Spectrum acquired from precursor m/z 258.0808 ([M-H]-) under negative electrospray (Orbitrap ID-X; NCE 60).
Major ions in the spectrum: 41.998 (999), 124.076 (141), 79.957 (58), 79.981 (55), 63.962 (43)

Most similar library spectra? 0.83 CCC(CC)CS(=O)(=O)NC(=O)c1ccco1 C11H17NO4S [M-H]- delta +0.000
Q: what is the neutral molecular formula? C11H17NO4S
Peak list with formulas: 124.076 C7H10NO-, 79.957 O3S-, 41.998 CNO-
Substructures: amide, sulfonamide
Please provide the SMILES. O=S(=O)(NC(=O)C1CC1C1CC1)C1CCOC1
